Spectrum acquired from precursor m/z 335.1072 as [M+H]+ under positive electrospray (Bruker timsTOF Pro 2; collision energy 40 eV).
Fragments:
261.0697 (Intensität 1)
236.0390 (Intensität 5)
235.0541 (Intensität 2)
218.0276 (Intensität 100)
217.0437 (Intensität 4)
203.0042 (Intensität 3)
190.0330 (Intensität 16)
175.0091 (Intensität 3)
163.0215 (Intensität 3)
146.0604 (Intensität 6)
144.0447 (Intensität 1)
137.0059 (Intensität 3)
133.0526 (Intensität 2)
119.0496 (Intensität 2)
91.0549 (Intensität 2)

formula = C16H18N2O4S
smiles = COC(=O)CC(C)NC(=O)c1csc(-c2ccccc2OC)n1
